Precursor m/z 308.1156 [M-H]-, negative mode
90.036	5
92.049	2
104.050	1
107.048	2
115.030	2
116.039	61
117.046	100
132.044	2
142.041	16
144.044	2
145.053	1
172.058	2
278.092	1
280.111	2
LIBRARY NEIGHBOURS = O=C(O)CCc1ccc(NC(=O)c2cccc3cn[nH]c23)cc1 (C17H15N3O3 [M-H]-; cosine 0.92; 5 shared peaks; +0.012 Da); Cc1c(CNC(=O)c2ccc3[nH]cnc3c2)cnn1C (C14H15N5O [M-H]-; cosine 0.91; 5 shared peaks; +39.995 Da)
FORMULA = C16H15N5O2
PRECURSOR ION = C16H14N5O2-
FRAGMENTS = 90.036 C6H4N-
SMILES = O=C(NCc1cccc(CO)c1)c1cccc(-n2cnnn2)c1
INSTRUMENT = Bruker timsTOF Pro 2
COLLISION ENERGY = 40 eV
CCS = 180.1
